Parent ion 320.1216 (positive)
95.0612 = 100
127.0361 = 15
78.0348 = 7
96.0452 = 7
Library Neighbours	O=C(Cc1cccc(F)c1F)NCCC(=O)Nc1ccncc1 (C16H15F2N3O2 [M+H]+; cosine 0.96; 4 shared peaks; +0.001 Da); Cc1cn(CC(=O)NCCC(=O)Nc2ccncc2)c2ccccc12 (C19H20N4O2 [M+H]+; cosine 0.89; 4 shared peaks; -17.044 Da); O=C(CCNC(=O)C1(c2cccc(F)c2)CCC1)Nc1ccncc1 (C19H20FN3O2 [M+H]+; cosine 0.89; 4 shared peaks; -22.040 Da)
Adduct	[M+H]+
Candidate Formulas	C13H16F3N3O3 (-0.2 ppm), C16H15F2N3O2 (+3.4 ppm), C13H19ClF5N (+5.3 ppm); 48 CHNOPSFCl formulas within 10 ppm
Formula	C16H15F2N3O2
Precursor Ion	C16H16F2N3O2+
Fragments	127.0361 C7H5F2+
Smiles	C(=O)(CCNC(=O)Cc1c(F)cccc1F)Nc1ccncc1
Instrument	Bruker timsTOF Pro 2
Collision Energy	60 eV
Ccs	175.7
